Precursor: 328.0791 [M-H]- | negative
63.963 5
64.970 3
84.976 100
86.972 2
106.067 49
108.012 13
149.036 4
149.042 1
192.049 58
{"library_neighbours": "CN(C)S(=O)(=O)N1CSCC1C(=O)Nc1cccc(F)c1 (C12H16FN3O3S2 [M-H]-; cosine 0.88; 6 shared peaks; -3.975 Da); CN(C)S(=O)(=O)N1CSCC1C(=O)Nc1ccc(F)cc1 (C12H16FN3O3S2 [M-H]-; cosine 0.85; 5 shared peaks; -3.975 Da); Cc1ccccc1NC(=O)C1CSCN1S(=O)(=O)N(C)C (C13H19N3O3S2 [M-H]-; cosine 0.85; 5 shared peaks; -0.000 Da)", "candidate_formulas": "C13H19N3O3S2 (-1.2 ppm), C11H20ClNO8 (-4.2 ppm), C12H22Cl2FN3S (-9.7 ppm); 67 CHNOPSFCl formulas within 10 ppm", "formula": "C13H19N3O3S2", "precursor_ion": "C13H18N3O3S2-", "smiles": "Cc1cccc(NC(=O)C2CSCN2S(=O)(=O)N(C)C)c1", "instrument": "Bruker timsTOF Pro 2", "collision_energy": "40 eV", "ccs": "174.6"}
